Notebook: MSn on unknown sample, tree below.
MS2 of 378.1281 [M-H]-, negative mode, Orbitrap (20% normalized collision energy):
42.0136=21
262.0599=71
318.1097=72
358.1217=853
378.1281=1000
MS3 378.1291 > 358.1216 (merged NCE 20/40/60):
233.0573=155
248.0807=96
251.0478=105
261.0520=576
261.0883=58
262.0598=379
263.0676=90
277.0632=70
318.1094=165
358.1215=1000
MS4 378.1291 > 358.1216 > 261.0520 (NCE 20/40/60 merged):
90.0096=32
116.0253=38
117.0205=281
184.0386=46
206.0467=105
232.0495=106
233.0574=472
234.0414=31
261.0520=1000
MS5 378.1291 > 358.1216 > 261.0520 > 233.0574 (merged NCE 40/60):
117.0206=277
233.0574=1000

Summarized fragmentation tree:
C16H15F3N7O- -(FH)-> C16H14F2N7O-
Question: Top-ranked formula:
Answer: C16H16F3N7O
Question: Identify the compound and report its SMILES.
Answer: N#Cc1cnc(Nc2cc(NCC3CNCCO3)c(C(F)(F)F)cn2)cn1
